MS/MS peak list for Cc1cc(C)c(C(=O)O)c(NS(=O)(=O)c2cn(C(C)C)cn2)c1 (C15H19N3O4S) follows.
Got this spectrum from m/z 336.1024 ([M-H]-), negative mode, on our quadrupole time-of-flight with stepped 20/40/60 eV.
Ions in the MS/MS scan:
82.017  2
108.069  8
109.040  2
109.077  10 C6H9N2-
119.074  6 C8H9N-
124.065  5
129.984  3 C3H2N2O2S-
185.096  4
250.065  3 C11H12N3O2S-
292.113  100 C14H18N3O2S-
336.102  62 C15H18N3O4S-
